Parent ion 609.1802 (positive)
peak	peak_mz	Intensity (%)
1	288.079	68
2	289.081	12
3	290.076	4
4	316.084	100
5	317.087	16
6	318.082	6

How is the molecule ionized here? [2M+Na]+
Monoisotopic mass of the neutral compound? 293.0946
Based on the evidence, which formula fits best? C12H15N5O2S
Anyone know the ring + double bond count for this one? 8
Instrument: Bruker timsTOF Pro 2
Which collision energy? stepped 20/40/60 eV
Collision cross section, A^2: 236.9
